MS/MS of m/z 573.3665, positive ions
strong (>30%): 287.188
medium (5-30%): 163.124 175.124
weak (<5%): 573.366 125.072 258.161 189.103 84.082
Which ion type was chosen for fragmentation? [2M+H]+. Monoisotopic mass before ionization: 286.1794. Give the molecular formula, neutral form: C16H22N4O. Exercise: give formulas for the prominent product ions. 287.188 C16H23N4O+, 175.124 C11H15N2+, 163.124 C10H15N2+. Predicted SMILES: CN1CCN(C(=O)NC2C3CNCC32)Cc2ccccc21. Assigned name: N-[(1R,5S,6R)-3-azabicyclo[3.1.0]hexan-6-yl]-1-methyl-2,3,4,5-tetrahydro-1H-1,4-benzodiazepine-4-carboxamide. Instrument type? Bruker timsTOF Pro 2. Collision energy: 20 eV. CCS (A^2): 237.7.
